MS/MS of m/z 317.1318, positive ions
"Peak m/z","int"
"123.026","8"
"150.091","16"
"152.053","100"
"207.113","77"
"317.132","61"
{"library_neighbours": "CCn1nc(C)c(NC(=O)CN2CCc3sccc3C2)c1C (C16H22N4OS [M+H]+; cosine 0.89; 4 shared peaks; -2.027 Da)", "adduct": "[M+H]+", "formula": "C17H20N2O2S", "precursor_ion": "C17H21N2O2S+", "fragments": "207.113 C11H15N2O2+; 152.053 C8H10NS+; 150.091 C9H12NO+; 123.026 C7H7S+", "groups": "amide; tertiary amine; benzene ring; thiophene", "smiles": "CCOc1ccc(NC(=O)CN2CCc3sccc3C2)cc1", "name": "N-(4-ethoxyphenyl)-2-{4H,5H,6H,7H-thieno[3,2-c]pyridin-5-yl}acetamide", "instrument": "Orbitrap ID-X", "collision_energy": "NCE 20%"}
